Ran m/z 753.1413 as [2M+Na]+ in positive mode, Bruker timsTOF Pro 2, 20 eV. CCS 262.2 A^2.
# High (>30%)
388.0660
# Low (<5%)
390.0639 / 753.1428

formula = C17H19NO4S2
